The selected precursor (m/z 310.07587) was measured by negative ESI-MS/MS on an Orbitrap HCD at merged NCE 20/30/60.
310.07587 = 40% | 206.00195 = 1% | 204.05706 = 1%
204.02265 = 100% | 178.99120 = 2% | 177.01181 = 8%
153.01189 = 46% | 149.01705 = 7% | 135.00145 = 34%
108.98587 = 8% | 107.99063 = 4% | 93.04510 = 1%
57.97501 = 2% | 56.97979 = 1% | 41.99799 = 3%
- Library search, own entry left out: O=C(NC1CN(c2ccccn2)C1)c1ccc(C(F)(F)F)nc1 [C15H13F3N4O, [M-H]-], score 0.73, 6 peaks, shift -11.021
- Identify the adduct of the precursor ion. [M-H]-
- What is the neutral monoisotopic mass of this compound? 311.0841
- What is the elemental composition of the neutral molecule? C15H13N5OS
- What's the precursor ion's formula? C15H12N5OS-
- Top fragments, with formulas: 204.02265 C9H6N3OS-; 177.01181 C8H5N2OS-; 135.00145 C6H3N2S-
- For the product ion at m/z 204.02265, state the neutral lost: C6H6N2
- Molecular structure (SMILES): O=C(NC1CN(c2ccccn2)C1)c1ccc2nsnc2c1
- Name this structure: N-[1-(pyridin-2-yl)azetidin-3-yl]-2,1,3-benzothiadiazole-5-carboxamide
